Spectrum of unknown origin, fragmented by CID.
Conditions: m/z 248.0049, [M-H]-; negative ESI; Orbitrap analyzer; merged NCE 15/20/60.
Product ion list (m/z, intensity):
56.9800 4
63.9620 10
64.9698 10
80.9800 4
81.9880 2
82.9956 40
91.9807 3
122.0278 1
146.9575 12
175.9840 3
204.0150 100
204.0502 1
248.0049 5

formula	C8H11NO4S2
smiles	CCN(C)S(=O)(=O)c1csc(C(=O)O)c1
